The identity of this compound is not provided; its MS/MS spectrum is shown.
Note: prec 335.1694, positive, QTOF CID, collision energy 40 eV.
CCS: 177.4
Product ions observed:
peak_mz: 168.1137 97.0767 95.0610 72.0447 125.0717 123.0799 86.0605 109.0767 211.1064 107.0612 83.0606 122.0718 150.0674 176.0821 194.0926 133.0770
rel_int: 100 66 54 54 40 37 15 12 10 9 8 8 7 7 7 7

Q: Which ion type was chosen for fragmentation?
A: [M+H]+
Q: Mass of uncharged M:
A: 334.1617
Q: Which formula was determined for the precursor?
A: C14H22F3N4O2+
Q: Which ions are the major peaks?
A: 211.1064 C8H14F3N2O+, 194.0926 C9H12N3O2+, 176.0821 C9H10N3O+, 122.0718 C6H8N3+, 97.0767 C5H9N2+, 86.0605 C4H8NO+, 83.0606 C4H7N2+, 72.0447 C3H6NO+
Q: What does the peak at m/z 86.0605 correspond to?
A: C4H8NO+
Q: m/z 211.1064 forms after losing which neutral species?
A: C6H8N2O
Q: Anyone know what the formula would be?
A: C14H21F3N4O2
Q: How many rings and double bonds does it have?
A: 5
Q: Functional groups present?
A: urea, morpholine, pyrazole, trifluoromethyl
Q: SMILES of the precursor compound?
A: CC(C)C(NC(=O)N1CCOC(c2ccnn2C)C1)C(F)(F)F
